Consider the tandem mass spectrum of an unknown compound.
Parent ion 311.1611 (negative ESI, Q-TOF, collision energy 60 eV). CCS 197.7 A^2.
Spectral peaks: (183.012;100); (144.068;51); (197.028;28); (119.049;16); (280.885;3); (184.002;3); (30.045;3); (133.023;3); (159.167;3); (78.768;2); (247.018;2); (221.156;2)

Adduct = [M-H]-
Neutral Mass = 312.1685
Precursor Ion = C15H23N2O5-
Fragments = 144.068 C6H10NO3-
Formula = C15H24N2O5
Rdbe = 5
Groups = carboxylic acid; amide; lactam; morpholine
Smiles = C1OCCN(C(=O)CN2CCCCCCC2=O)C1CC(=O)O
Name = 2-{4-[2-(2-oxoazocan-1-yl)acetyl]morpholin-3-yl}acetic acid
